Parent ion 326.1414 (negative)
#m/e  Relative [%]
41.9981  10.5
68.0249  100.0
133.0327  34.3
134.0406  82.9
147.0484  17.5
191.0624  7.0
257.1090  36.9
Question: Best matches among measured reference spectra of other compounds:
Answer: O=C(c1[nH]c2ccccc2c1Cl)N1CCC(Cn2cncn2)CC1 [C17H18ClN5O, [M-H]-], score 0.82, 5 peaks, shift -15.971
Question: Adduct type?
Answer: [M-H]-
Question: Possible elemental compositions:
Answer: C17H26FNS2 (-1.2 ppm), C12H18F5N5 (+1.3 ppm), C10H26N5O3PS (-2.2 ppm), C12H27ClN3O3P (+2.5 ppm), C17H18FN5O (-2.6 ppm); 20 CHNOPSFCl formulas within 5 ppm
Question: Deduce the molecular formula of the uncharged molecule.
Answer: C17H18FN5O
Question: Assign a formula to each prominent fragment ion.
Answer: 257.1090 C15H14FN2O-; 191.0624 C10H8FN2O-; 134.0406 C8H5FN-; 133.0327 C8H4FN-; 68.0249 C2H2N3-; 41.9981 CNO-
Question: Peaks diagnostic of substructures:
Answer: 41.9981 = cyanate
Question: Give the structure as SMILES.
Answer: O=C(c1cc2cc(F)ccc2[nH]1)N1CCCC(Cn2ccnn2)C1
Question: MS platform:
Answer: Orbitrap ID-X
Question: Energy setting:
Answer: NCE 45%
